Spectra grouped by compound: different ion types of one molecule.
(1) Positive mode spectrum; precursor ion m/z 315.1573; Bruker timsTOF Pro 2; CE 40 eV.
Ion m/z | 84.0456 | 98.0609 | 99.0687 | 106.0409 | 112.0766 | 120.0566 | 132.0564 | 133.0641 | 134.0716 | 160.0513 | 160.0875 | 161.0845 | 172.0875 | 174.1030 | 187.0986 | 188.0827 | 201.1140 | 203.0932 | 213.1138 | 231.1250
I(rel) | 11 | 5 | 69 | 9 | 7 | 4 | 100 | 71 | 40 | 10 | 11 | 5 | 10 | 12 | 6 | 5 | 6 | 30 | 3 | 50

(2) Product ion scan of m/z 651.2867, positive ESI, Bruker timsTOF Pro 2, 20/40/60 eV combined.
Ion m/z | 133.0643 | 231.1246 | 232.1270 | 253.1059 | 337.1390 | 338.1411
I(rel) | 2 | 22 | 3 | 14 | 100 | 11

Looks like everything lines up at 314.1500 from 315.1573 as [M+H]+; 314.1487 from 651.2867 as [2M+Na]+ neutral.
Question: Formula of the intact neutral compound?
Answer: C15H18N6O2
Question: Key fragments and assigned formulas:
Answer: from the [M+H]+ precursor, 231.1250 C12H15N4O+; 203.0932 C10H11N4O+; 134.0716 C7H8N3+; 132.0564 C7H6N3+; 84.0456 C4H6NO+
Question: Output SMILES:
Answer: Cc1noc(C2C(C)OCCN2Cc2cn3cccnc3n2)n1
Question: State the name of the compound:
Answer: (2R,3S)-4-({imidazo[1,2-a]pyrimidin-2-yl}methyl)-2-methyl-3-(3-methyl-1,2,4-oxadiazol-5-yl)morpholine
